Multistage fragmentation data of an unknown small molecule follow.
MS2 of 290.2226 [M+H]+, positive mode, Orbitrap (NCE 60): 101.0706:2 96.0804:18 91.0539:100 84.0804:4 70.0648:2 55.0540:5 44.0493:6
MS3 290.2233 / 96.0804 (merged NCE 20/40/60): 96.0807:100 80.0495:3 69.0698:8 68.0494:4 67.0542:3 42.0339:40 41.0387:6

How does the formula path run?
C17H28N3O+, minus C11H18N2O gives C6H10N+
Q: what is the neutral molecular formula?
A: C17H27N3O
Q: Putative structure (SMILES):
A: CCC(NC1CCN(CC(=O)NC)CC1)c1ccccc1
